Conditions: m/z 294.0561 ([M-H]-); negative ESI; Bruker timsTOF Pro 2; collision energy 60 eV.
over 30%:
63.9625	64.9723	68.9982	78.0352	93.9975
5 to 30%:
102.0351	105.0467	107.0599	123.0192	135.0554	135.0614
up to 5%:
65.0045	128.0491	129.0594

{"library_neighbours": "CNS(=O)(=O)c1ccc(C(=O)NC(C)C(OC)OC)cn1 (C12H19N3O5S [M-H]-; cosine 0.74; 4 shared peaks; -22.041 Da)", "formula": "C12H13N3O4S", "precursor_ion": "C12H12N3O4S-", "groups": "amide, sulfonamide, pyridine, furan", "smiles": "CNS(=O)(=O)c1cc(C(=O)NCc2cccnc2)co1"}
